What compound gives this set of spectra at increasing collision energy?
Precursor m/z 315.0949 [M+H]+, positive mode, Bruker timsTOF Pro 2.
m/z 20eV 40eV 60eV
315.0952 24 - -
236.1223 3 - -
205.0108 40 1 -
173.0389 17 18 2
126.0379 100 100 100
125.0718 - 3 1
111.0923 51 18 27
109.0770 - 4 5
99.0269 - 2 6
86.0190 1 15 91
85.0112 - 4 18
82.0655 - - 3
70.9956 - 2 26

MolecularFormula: C12H18N4O2S2. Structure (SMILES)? Cc1nc(CNS(=O)(=O)c2c(C)nn(C)c2C)sc1C. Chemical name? N-[(4,5-dimethyl-1,3-thiazol-2-yl)methyl]-1,3,5-trimethyl-1H-pyrazole-4-sulfonamide.
